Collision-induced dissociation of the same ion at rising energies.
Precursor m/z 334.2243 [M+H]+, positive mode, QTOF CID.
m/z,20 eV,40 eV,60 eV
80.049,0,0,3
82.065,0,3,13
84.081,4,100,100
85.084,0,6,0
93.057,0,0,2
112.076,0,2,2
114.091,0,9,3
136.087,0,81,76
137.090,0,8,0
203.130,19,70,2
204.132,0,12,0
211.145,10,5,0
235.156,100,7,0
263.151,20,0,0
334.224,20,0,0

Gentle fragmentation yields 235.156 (C12H19N4O+) as the main ion, while stronger fragmentation makes 84.081 (C5H10N+) the main ion.
- Peak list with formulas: 263.151 C13H19N4O2+; 235.156 C12H19N4O+; 203.130 C11H15N4+; 136.087 C7H10N3+; 84.081 C5H10N+; 82.065 C5H8N+
- What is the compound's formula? C17H27N5O2
- Give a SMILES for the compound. COC1CC(C(=O)N2CCCC2)N(Cc2nnc3n2CCCC3)C1
